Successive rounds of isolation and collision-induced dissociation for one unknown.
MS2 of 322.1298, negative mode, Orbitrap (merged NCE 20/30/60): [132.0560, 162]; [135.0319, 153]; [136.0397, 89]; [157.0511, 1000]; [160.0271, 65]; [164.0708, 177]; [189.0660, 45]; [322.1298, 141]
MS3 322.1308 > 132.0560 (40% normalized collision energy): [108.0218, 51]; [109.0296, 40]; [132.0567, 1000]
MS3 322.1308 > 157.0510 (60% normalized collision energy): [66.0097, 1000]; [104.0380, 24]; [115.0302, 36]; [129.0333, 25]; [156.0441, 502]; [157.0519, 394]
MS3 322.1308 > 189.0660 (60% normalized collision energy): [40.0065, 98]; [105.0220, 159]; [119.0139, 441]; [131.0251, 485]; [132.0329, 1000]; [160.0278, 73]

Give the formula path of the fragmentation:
C17H16N5O2- -(C10H10N2O2)-> C7H6N3-
C17H16N5O2- -(C9H11NO2)-> C8H5N4-
C17H16N5O2- -(C7H7N3)-> C10H9N2O2-
ADDUCT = [M-H]-
FORMULA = C17H17N5O2
NAME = 4-(2-amino-1,4-dihydro[1,3,5]triazino[1,2-a]benzimidazol-4-yl)-2-ethoxyphenol
SMILES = CCOc1cc(C2N=C(N)Nc3nc4ccccc4n32)ccc1O
